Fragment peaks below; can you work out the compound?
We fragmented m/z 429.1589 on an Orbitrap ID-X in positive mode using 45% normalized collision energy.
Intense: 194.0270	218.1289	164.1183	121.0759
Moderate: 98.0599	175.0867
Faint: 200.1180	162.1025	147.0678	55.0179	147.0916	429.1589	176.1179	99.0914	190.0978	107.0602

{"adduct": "[M+H]+", "formula": "C21H24N4O4S", "smiles": "CN1C(=O)Cc2cc(S(=O)(=O)CCC(=O)N3CCN(c4ccccn4)CC3)ccc21", "name": "1-METHYL-5-{3-OXO-3-[4-(PYRIDIN-2-YL)PIPERAZIN-1-YL]PROPANESULFONYL}-2,3-DIHYDRO-1H-INDOL-2-ONE"}
